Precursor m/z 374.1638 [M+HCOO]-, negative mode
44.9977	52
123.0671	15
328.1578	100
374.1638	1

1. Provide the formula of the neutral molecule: C17H20FN5O
2. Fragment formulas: 328.1578 C17H19FN5O-, 123.0671 C5H7N4-
3. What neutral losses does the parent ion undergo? CH2O2 (formic acid from the adduct) to 328.1578
4. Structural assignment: c1cc(CC2(CNC(=O)N3CCn4ncnc4C3)CC2)ccc1F
5. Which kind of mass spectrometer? Orbitrap ID-X
6. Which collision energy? NCE 15
